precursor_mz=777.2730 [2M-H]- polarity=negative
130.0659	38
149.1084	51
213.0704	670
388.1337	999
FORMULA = C19H23N3O4S
GROUPS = carboxylic acid, sulfonamide, benzene ring, imidazole
SMILES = CCc1nc(S(=O)(=O)N2Cc3ccccc3CC2C(=O)O)cn1CC1CC1
INSTRUMENT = Bruker timsTOF Pro 2
COLLISION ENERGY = stepped 20/40/60 eV
CCS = 270.8
